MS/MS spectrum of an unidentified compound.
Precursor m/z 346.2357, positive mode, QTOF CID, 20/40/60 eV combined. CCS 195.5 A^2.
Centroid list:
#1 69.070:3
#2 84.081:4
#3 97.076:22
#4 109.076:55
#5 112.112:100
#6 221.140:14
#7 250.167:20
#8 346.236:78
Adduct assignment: [M+H]+
Going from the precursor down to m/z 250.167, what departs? C5H8N2
Structurally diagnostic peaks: 84.081 = tetrahydropyridinium (piperidine type)
Elemental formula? C17H27N7O
Unsaturation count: 8
Identify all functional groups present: tertiary amine; urea; piperidine; pyrazole
Proposed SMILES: C(NC(=O)Nc1cnn(CCN2CCCCC2)c1)c1cnn(C)c1C
Name: 3-[(1,5-dimethyl-1H-pyrazol-4-yl)methyl]-1-{1-[2-(piperidin-1-yl)ethyl]-1H-pyrazol-4-yl}urea
